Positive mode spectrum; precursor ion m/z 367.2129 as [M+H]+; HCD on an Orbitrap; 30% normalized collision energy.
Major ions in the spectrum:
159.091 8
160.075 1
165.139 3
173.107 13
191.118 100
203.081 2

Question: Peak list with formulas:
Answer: 191.118 C11H15N2O+; 173.107 C11H13N2+; 159.091 C10H11N2+
Question: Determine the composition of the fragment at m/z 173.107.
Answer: C11H13N2+
Question: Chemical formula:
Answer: C21H26N4O2
Question: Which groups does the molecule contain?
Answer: amide, lactam, benzene ring, pyrazole
Question: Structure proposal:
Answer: O=C1Nc2ccccc2C1CCNC(=O)c1cn(C)nc1C1CCCCC1
